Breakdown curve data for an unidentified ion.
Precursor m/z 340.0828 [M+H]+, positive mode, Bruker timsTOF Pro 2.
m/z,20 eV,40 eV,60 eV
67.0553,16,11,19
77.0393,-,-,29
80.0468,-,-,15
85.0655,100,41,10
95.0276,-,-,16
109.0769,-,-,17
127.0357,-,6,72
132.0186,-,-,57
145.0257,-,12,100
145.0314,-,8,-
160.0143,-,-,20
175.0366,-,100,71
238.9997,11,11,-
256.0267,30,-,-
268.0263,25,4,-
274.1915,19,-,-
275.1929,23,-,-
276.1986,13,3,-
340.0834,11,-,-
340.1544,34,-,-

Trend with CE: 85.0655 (C5H9O+) dominant early, 145.0257 (C7H4F3+) dominant late.
Fragments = 268.0263 C9H9F3NO3S+; 256.0267 C8H9F3NO3S+; 238.9997 C8H6F3O3S+; 175.0366 C8H6F3O+; 145.0257 C7H4F3+; 132.0186 C6H3F3+; 127.0357 C7H5F2+; 85.0655 C5H9O+
Formula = C13H16F3NO4S
Smiles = O(C)c1cc(C(F)(F)F)cc(S(=O)(=O)NC2CCCOC2)c1
Name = 3-methoxy-N-[(3R)-oxan-3-yl]-5-(trifluoromethyl)benzene-1-sulfonamide
